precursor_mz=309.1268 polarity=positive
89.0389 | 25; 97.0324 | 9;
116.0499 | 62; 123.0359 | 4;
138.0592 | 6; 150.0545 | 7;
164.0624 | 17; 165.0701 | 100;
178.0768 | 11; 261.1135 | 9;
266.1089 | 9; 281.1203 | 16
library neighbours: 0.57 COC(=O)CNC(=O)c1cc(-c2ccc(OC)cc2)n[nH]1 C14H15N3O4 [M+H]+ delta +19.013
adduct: [M+H]+
neutral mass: 308.1186
formula: C16H13FN6
rdbe: 13
groups: aniline nitrogen, nitrile, benzene ring, aryl fluoride
smiles: Cc1nnnn1-c1cc(NCc2cccc(C#N)c2)ccc1F
name: 3-({[4-fluoro-3-(5-methyl-1H-1,2,3,4-tetrazol-1-yl)phenyl]amino}methyl)benzonitrile
instrument: Bruker timsTOF Pro 2
collision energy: stepped 20/40/60 eV
ccs: 169.5
